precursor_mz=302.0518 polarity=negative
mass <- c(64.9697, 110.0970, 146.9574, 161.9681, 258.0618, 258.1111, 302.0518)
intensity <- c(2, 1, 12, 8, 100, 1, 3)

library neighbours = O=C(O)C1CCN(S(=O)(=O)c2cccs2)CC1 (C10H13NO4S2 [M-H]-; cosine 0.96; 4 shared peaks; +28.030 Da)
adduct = [M-H]-
formula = C12H17NO4S2
precursor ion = C12H16NO4S2-
fragments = 258.0618 C11H16NO2S2-; 161.9681 C4H4NO2S2-; 146.9574 C4H3O2S2-
smiles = C1(C(=O)O)(C(C)C)CCN(S(=O)(=O)c2cccs2)C1
instrument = Orbitrap ID-X
collision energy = NCE 30
